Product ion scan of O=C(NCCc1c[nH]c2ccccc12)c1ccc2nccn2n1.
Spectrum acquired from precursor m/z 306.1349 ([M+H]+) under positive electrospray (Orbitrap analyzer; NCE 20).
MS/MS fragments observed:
120.0554	3	C6H6N3+
144.0806	28	C10H10N+
306.1350	100	C17H16N5O+
